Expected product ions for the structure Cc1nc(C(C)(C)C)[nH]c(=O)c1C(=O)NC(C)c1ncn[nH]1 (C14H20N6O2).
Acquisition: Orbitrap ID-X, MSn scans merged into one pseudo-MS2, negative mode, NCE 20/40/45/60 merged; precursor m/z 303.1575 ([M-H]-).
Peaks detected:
41.998	148
65.998	64
109.041	52
111.068	70
122.049	86
123.057	88
165.103	999
174.067	55
190.099	300
191.083	34
208.109	403
303.157	56
